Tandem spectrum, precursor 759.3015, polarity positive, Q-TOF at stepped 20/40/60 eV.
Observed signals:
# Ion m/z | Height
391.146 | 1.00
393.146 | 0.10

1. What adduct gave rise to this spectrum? [2M+Na]+
2. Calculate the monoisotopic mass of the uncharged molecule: 368.1558
3. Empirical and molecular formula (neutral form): C21H24N2O2S
